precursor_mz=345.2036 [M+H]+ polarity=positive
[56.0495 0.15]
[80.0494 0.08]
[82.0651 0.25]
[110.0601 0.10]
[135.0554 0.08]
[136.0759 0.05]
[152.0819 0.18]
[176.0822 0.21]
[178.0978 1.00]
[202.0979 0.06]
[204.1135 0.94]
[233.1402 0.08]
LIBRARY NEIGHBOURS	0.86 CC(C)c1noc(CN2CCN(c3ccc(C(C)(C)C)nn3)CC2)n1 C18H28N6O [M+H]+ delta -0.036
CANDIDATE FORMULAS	C17H24N6O2 (+0.7 ppm), C13H29FN2O7 (+1.3 ppm), C11H30Cl2N8 (-2.1 ppm), C14H25FN6O3 (-2.6 ppm); 17 CHNOPSFCl formulas within 5 ppm
FORMULA	C17H24N6O2
INSTRUMENT	Orbitrap ID-X
COLLISION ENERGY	NCE 60
